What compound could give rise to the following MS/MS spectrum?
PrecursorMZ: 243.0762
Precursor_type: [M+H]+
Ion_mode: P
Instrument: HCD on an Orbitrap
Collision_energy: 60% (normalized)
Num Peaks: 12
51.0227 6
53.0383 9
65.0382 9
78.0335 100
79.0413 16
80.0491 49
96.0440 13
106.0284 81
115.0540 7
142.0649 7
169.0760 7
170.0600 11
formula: C13H10N2O3
smiles: O=C(O)c1cccc(NC(=O)c2cccnc2)c1
